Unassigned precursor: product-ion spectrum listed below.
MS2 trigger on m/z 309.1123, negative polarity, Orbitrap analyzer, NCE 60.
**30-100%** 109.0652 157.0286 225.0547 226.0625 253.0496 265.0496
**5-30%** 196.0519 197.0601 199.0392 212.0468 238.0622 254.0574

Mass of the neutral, [M-H]- basis: 309.1123 + 1.0073 = 310.1196 Da
Within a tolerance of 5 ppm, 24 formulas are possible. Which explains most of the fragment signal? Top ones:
C14H19ClN4O2 -0.2 ppm, 94%
C11H22N2O6S -0.9 ppm, 91%
C19H18O4 -3.0 ppm, 100%
Assigned: C19H18O4; ppm error -3.0; rings + double bonds 11.
Explained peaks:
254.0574 C15H10O4-, loss of C4H7
253.0496 C15H9O4-, loss of butene (C4H8)
238.0622 C15H10O3-, loss of C4H7O
226.0625 C14H10O3-, loss of C5H7O
225.0547 C14H9O3-, loss of C5H8O
212.0468 C13H8O3-, loss of C6H9O
197.0601 C13H9O2-, loss of C6H8O2
196.0519 C13H8O2-, loss of C6H9O2
Fragment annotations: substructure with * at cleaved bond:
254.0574 *Cc1c(O)cc(-c2cc3ccc(O)cc3o2)cc1O
253.0496 *Cc1c(O)cc(-c2cc3ccc(O)cc3o2)cc1O
Pathway/superclass/class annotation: Shikimates and Phenylpropanoids / Isoflavonoids
The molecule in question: Moracin C (C19H18O4), SMILES CC(C)=CCc1c(O)cc(-c2cc3ccc(O)cc3o2)cc1O.
